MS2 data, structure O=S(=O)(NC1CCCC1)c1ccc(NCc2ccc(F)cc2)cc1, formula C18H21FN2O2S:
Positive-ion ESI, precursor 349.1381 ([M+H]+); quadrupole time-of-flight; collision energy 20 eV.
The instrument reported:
109.0452, 100%; 156.0120, 25%; 176.1316, 10%; 185.0386, 6%; 200.0878, 9%; 201.0955, 16%; 239.0860, 4%; 281.0766, 5%
